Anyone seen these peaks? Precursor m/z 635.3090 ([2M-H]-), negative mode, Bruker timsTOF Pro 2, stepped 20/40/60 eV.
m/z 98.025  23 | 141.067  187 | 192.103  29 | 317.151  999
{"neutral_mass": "318.1580", "formula": "C17H22N2O4", "precursor_ion": "C34H43N4O8-", "smiles": "Cc1cccc(CC(CNC(=O)C2CC(=O)N(C)C2)C(=O)O)c1", "name": "3-[(1-methyl-5-oxopyrrolidin-3-yl)formamido]-2-[(3-methylphenyl)methyl]propanoic acid"}
